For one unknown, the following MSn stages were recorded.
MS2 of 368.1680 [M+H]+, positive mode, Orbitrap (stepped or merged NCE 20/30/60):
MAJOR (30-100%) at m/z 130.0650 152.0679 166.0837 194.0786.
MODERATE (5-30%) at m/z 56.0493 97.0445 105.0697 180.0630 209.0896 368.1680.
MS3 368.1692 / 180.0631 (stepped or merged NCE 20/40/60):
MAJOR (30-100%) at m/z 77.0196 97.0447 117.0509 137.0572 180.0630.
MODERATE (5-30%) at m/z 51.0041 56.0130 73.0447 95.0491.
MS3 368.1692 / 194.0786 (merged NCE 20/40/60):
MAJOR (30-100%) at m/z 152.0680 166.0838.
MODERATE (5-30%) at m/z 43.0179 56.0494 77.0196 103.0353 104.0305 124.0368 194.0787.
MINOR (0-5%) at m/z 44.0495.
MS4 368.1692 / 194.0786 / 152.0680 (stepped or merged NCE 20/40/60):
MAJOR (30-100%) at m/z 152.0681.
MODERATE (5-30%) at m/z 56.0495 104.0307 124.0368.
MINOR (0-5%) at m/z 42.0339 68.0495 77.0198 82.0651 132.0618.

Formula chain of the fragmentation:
C17H21F3N5O+, minus C10H12N4 gives C7H9F3NO+
C17H21F3N5O+, minus C9H10N4 gives C8H11F3NO+, minus C2H2O gives C6H9F3N+
1. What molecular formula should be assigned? C17H20F3N5O
2. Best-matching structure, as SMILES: Cc1ccc(Cc2nnn(CC(=O)N3CCCC(C(F)(F)F)C3)n2)cc1
